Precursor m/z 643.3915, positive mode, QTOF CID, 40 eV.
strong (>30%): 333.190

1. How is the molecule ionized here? [2M+Na]+
2. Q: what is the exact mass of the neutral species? 310.2005
3. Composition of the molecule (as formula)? C15H26N4O3
4. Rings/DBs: 5
